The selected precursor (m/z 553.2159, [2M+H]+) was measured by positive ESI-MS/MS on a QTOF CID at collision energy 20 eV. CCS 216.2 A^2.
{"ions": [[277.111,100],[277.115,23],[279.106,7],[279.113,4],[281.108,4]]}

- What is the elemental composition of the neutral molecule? C13H16N4OS
- Fragment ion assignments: 277.111 C13H17N4OS+
